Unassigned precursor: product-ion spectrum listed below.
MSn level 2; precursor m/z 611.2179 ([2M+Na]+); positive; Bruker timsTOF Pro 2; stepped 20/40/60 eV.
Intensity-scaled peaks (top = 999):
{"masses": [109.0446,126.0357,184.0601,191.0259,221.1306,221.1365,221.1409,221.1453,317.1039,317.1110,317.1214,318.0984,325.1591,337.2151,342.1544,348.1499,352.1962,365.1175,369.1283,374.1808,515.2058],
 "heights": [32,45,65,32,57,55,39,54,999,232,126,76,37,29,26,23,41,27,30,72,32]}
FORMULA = C13H18N4O2S
GROUPS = urea; thiazole
SMILES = c1(C)cnc(C(C)NC(=O)Nc2c(C)noc2CC)s1
